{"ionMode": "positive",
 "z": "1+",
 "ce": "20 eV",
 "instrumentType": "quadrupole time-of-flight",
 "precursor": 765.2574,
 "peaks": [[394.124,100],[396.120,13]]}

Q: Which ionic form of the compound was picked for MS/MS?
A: [2M+Na]+
Q: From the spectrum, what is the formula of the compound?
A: C16H25N3O3S2
